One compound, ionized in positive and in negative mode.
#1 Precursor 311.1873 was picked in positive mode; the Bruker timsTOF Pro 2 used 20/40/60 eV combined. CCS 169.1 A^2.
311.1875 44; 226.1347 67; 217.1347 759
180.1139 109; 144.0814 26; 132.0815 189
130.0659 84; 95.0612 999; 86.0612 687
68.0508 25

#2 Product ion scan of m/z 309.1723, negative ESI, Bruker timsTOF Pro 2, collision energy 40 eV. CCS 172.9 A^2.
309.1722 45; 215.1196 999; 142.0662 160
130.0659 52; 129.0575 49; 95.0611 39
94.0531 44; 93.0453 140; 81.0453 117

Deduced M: 310.1800 from 311.1873 as [M+H]+, 310.1796 from 309.1723 as [M-H]-.
{"formula": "C18H22N4O", "fragments": "from the [M+H]+ precursor, 217.1347 C13H17N2O+, 180.1139 C9H14N3O+, 132.0815 C9H10N+, 95.0612 C5H7N2+, 86.0612 C4H8NO+", "smiles": "Cc1n[nH]cc1CN1CCOCC1Cc1c[nH]c2ccccc12"}
